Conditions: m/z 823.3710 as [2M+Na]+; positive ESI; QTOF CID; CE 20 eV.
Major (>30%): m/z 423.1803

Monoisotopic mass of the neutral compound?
400.1899
Chemical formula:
C24H24N4O2
Fragmentation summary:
423.1803 C24H24N4NaO2+
